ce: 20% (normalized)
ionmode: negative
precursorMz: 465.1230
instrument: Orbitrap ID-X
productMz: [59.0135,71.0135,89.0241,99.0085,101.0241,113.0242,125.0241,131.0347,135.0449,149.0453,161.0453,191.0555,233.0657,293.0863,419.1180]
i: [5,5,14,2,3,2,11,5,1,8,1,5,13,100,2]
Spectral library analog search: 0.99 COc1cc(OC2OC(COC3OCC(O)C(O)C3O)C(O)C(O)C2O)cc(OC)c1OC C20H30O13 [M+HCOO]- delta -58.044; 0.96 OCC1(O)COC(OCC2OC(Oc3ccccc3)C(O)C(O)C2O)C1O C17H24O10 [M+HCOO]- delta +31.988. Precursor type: [M+HCOO]-. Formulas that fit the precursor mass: C22H23ClF2N2S (+2.2 ppm), C11H22F6N4O4S (-4.3 ppm), C16H24F4O6S (+4.3 ppm), C17H24O12 (-4.7 ppm), C18H29Cl2F3OS (-4.8 ppm); 113 CHNOPSFCl formulas within 5 ppm. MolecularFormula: C17H24O12. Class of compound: Carbohydrates and carbohydrate conjugates. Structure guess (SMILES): Cc1occc(=O)c1OC1OC(COC2OCC(O)(CO)C2O)C(O)C(O)C1O.
